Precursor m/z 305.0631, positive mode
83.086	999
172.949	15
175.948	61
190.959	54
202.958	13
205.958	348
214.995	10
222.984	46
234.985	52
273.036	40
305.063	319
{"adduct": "[M+H]+", "formula": "C11H16N2O4S2", "groups": "ester; methoxy; sulfonamide; pyrrolidine", "smiles": "COC(=O)c1nscc1S(=O)(=O)N1CCCC1(C)C", "instrument": "Bruker timsTOF Pro 2", "collision_energy": "20/40/60 eV combined", "ccs": "157.6"}
